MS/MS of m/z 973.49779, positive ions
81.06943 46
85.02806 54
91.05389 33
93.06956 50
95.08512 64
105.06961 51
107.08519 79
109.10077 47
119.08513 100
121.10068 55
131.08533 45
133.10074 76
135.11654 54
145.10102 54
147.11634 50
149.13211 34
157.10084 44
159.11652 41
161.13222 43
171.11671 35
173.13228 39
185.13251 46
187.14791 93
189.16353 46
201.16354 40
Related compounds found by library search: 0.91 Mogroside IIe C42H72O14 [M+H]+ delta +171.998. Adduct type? [M+H]+. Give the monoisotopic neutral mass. 972.4930. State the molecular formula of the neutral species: C48H76O20. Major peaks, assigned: 85.02806 C4H5O2+, 81.06943 C6H9+. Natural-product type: Terpenoids / Triterpenoids. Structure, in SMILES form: C12C(C(=C)C)CCC1(C(=O)OC1OC(COC3OC(CO)C(OC4OC(C)C(O)C(O)C4O)C(O)C3O)C(O)C(O)C1O)CCC1(C)C2CC(O)C2C3(C)C(CC(=O)O)OC(C)(C)C3CCC21C. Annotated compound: Isochiisanoside. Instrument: Orbitrap ID-X. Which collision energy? NCE 60%.
